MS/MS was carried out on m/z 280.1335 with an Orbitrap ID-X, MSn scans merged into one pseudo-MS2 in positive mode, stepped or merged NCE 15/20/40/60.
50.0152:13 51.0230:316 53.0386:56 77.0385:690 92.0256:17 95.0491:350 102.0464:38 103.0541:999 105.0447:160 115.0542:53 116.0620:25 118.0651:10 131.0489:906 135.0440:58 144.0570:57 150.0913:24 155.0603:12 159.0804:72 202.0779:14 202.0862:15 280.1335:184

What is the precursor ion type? [M+H-H2O]+
Which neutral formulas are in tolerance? C18H19NO3 (+1.0 ppm), C11H19N7OS (-1.3 ppm), C10H23N3O5S (+3.2 ppm); 13 CHNOPSFCl formulas within 5 ppm
What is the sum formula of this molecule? C18H19NO3
Diagnostic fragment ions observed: 77.0385 = phenyl
So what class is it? Cinnamic acids and derivatives / Cinnamic acid amides
Canonical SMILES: COc1ccc(C(O)CNC(=O)C=Cc2ccccc2)cc1
Exam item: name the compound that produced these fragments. (-)-aegeline
Source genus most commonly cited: Aegle
